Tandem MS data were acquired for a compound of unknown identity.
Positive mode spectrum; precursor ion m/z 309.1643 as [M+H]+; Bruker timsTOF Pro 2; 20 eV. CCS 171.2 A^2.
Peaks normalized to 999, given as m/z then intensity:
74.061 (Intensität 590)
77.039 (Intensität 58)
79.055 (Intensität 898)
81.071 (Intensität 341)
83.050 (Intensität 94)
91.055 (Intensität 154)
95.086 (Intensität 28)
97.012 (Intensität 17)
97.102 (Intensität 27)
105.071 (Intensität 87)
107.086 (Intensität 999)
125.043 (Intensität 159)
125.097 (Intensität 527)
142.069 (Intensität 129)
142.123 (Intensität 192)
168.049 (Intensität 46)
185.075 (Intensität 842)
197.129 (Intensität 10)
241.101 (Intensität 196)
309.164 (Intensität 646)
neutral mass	308.1558
precursor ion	C16H25N2O2S+
fragments	185.075 C8H13N2OS+; 107.086 C8H11+; 79.055 C6H7+
formula	C16H24N2O2S
rdbe	6
groups	urea; thiophene
smiles	c1(C(C)CNC(=O)NC2CCOC(C3CC3)C2)ccsc1
name	1-(2-cyclopropyloxan-4-yl)-3-[2-(thiophen-3-yl)propyl]urea
